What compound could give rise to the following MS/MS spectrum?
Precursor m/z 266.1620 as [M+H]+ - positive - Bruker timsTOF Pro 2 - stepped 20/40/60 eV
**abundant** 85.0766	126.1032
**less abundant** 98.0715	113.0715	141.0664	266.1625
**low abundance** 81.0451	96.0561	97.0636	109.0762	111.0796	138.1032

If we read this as [M+H]+, the neutral should be 266.1620 - 1.0073 = 265.1547 Da.
Entry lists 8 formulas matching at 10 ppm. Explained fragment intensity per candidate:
C9H20FN5O3 -1.1 ppm, 83%
C10H24N3O3P -3.0 ppm, 82%
C12H19N5O2 +3.2 ppm, 100%
C7H20ClN9 +6.4 ppm, 96%
Top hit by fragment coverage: C12H19N5O2 [+3.2 ppm, RDBE 6]
Fragment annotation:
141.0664 C6H9N2O2+, loss of C6H11N3
126.1032 C6H12N3+, loss of C6H8N2O2
113.0715 C5H9N2O+, loss of C7H11N3O
98.0715 C4H8N3+, loss of C8H12N2O2
85.0766 C4H9N2+, loss of C8H11N3O2
Substructure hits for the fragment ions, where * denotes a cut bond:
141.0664 *C(=O)CN1CCNCC1=O
126.1032 *Nc1cc(CC)nn1C
113.0715 *CN1CCNCC1=O
98.0715 *Nc1cc(*)nn1C
The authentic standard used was N-(3-ethyl-1-methyl-1H-pyrazol-5-yl)-2-(2-oxopiperazin-1-yl)acetamide, C12H19N5O2, SMILES CCc1cc(NC(=O)CN2CCNCC2=O)n(C)n1.
